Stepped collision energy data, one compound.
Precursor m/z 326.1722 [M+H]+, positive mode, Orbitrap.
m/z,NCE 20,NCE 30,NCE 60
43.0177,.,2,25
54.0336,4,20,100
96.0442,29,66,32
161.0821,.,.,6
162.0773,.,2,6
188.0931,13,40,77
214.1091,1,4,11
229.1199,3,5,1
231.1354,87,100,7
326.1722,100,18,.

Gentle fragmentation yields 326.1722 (C16H20N7O+) as the main ion, while stronger fragmentation makes 54.0336 (C3H4N+) the main ion.
fragments	231.1354 C11H15N6+; 214.1091 C11H12N5+; 188.0931 C9H10N5+; 96.0442 C5H6NO+; 54.0336 C3H4N+
formula	C16H19N7O
smiles	C(c1cnoc1C)N1CCN(c2cc(-n3cccn3)ncn2)CC1
